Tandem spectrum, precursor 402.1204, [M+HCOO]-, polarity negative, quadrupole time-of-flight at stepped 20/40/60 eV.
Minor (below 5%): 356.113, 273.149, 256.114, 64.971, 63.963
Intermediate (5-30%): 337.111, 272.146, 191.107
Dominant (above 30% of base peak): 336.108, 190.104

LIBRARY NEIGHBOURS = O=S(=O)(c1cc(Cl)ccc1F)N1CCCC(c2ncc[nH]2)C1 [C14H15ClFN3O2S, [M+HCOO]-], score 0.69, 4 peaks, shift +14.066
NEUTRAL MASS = 357.1210
CANDIDATE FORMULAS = C12H25ClN3O5P (+0.5 ppm), C17H21F2NO3S (+3.3 ppm), C10H21F5N3O3P (-5.2 ppm); 72 CHNOPSFCl formulas within 10 ppm
FORMULA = C17H21F2NO3S
SMILES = C1(C(=O)NCC2(c3c(F)cccc3F)CCCC2)CCS(=O)(=O)C1
